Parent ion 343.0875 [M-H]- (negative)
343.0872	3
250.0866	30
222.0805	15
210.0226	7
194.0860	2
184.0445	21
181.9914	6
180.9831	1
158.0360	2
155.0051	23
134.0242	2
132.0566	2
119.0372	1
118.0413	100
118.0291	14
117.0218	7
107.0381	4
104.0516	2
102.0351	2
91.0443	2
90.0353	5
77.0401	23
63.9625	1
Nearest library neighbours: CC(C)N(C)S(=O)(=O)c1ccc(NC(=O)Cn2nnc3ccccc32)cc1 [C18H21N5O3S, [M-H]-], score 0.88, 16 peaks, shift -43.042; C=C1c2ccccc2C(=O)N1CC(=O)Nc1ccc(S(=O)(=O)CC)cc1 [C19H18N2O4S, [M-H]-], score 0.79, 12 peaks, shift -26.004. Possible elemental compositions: C16H16N4O3S (+1.4 ppm), C12H24O7S2 (-4.6 ppm), C14H13FN8S (-5.9 ppm), C12H16N4O8 (-5.9 ppm), C15H21Cl2F3O (+7.6 ppm); 94 CHNOPSFCl formulas within 10 ppm. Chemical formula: C16H16N4O3S. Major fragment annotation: 210.0226 C9H8NO3S-; 184.0445 C8H10NO2S-; 181.9914 C7H4NO3S-; 118.0413 C6H4N3-; 118.0291 C7H4NO-; 90.0353 C6H4N-; 77.0401 C6H5-. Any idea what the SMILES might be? CCS(=O)(=O)c1ccc(NC(=O)Cn2nnc3ccccc32)cc1. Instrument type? Bruker timsTOF Pro 2. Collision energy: 40 eV. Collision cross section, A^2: 183.8.
